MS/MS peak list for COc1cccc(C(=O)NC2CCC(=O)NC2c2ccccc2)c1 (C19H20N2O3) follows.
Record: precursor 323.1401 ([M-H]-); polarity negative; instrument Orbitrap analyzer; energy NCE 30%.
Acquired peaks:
190.087,100% C11H12NO2-; 150.055,98% C8H8NO2-; 172.076,84% C11H10NO-; 323.139,57% C19H19N2O3-; 41.998,27% CNO-; 163.076,6% C10H11O2-; 102.034,4% C7H4N-; 240.103,3% C15H14NO2-
